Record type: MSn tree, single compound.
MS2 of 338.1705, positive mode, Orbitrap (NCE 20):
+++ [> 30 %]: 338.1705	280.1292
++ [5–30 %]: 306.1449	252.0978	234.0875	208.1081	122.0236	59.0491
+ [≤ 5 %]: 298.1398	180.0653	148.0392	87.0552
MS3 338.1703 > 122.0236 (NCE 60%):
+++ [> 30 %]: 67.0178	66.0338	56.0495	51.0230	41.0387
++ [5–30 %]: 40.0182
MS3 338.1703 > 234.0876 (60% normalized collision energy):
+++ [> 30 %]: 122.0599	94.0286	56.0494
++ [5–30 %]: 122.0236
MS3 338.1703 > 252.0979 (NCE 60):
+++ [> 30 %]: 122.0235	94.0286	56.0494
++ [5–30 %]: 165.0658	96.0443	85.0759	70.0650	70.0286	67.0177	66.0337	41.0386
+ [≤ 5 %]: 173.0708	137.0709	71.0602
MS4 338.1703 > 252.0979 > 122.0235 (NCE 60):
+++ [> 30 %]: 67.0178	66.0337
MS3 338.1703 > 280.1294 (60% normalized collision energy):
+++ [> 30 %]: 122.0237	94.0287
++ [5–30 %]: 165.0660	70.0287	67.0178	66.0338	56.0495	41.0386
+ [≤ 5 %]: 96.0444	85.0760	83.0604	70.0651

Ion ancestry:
C16H24N3O5+ -(C10H20N2O3)-> C6H4NO2+
C16H24N3O5+ -(C5H12O2)-> C11H12N3O3+
C16H24N3O5+ -(C5H10O)-> C11H14N3O4+ -(C5H10N2O2)-> C6H4NO2+
C16H24N3O5+ -(C3H6O)-> C13H18N3O4+
{"adduct": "[M+H]+", "formula": "C16H23N3O5", "smiles": "CCOC(=O)N1CCN(C(=O)c2ccnc(OCCOC)c2)CC1"}
